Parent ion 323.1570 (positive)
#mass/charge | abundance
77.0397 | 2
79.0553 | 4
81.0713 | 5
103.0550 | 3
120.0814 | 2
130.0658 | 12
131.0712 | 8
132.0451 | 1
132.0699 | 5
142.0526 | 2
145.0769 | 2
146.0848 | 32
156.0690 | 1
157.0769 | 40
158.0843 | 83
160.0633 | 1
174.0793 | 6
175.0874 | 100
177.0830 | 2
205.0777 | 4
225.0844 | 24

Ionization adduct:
[M+H]+
Candidate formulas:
C17H20F2N2O2 (+1.4 ppm), C15H19F5N2 (+9.0 ppm), C16H28Cl2O2 (+9.6 ppm); 38 CHNOPSFCl formulas within 10 ppm
Which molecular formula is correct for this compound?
C17H20F2N2O2
Which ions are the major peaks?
225.0844 C11H11F2N2O+; 205.0777 C11H10FN2O+; 174.0793 C10H10N2O+; 158.0843 C10H10N2+; 131.0712 C9H9N+; 81.0713 C6H9+
Output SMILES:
Cc1cc(NC2CCC(O)CC2)c2cc(OC(F)F)ccc2n1
Which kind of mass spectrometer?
Bruker timsTOF Pro 2
Collision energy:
60 eV
Collision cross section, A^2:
178.1
